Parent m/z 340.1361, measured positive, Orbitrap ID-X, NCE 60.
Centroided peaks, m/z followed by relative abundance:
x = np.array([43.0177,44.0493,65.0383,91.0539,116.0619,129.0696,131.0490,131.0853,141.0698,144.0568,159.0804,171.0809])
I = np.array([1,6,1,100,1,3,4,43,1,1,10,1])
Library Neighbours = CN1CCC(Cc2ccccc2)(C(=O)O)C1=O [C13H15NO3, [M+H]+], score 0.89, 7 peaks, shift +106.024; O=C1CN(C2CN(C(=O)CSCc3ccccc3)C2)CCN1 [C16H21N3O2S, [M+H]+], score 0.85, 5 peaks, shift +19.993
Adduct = [M+H]+
Candidate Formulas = C20H21NO2S (-1.4 ppm), C8H21F3N5O4P (+1.5 ppm), C11H23FN5O2PS (-1.7 ppm), C13H21N7S2 (-3.4 ppm), C12H20ClF2N5O2 (+4.3 ppm); 25 CHNOPSFCl formulas within 5 ppm
Formula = C20H21NO2S
Diagnostic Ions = 91.0539 = benzyl/tropylium
Smiles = CC(Cc1cc2ccccc2o1)NC(=O)CSCc1ccccc1
